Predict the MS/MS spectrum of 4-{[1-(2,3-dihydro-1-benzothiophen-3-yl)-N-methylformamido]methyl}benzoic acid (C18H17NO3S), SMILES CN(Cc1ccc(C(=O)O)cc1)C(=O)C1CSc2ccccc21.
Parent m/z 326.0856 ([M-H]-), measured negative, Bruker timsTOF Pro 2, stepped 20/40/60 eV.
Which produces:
over 30%: [135.028 [C8H7S-] 282.096 [C17H16NOS-] 326.085 [C18H16NO3S-]]
5 to 30%: [192.049 [C10H10NOS-]]
up to 5%: [133.012 [C8H5S-]]
Ion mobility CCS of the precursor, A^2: 189.7
